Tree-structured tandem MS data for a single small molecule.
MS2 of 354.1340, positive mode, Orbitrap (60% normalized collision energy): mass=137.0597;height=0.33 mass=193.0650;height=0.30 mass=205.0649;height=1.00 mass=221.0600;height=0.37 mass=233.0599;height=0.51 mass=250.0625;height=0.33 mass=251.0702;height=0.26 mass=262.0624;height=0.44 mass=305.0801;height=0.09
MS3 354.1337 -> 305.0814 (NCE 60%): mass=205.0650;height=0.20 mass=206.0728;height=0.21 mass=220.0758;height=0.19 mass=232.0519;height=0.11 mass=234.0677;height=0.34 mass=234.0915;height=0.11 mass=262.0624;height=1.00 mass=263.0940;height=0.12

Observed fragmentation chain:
C20H20NO5+ -(CH7NO)-> C19H13O4+
1. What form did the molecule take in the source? [M+H]+
2. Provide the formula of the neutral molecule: C20H19NO5
3. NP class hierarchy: Alkaloids > Tyrosine alkaloids > Aporphine alkaloids
4. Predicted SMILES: COc1cc2c(cc1O)C1(Cc3ccc4c(c3C1=O)OCO4)N(C)CC2
5. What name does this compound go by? Parfumine
6. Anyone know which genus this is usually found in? Fumaria
